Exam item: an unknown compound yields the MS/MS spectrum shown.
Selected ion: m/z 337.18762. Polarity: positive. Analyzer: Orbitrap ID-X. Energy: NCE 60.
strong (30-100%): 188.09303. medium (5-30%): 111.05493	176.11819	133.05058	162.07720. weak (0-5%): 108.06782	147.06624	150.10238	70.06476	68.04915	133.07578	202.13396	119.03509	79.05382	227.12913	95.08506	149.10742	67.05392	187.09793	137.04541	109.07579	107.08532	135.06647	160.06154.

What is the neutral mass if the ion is [M+H]+? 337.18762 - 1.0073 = 336.1803 Da.
Mass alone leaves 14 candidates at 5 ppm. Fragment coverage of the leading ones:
C13H25FN4O5 -1.6 ppm, 17%
C16H24N4O4 +1.7 ppm, 39%
C17H20N8 -2.2 ppm, 93%
C14H26F2N4OS +2.4 ppm, 20%
C10H25N8O3P +4.8 ppm, 23%
Checked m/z 188.09303 again - fits C9H10N5+ under C17H20N8, nothing fits under C16H24N4O4.
Top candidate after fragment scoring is C17H20N8 at -2.2 ppm with RDBE 12.
Taking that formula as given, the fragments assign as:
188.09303 C9H10N5+, loss of C8H11N3
176.11819 C10H14N3+, loss of C7H7N5
162.07720 C7H8N5+, loss of C10H13N3
133.05058 C6H5N4+, loss of C11H16N4
108.06782 C6H8N2+, loss of C11H13N6
Annotation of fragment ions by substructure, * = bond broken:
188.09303 *CCN(CC*)c1ncnc2[nH]ncc12
The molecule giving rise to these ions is Cc1cc(N2CCN(c3ncnc4[nH]ncc34)CC2)nc(C2CC2)n1 (C17H20N8).
